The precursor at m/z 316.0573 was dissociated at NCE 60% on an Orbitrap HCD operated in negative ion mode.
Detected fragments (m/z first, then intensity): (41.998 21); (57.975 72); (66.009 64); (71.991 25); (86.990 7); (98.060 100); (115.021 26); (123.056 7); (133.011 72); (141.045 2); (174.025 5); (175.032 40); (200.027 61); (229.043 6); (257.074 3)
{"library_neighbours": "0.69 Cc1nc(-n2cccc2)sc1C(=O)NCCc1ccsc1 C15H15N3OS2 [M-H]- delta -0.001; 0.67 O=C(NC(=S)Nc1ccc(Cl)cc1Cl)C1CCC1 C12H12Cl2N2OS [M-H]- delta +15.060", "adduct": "[M-H]-", "neutral_mass": "317.0657", "formula": "C15H15N3OS2", "rdbe": "10", "smiles": "O=C(NC(=S)Nc1nc(-c2ccccc2)cs1)C1CCC1"}
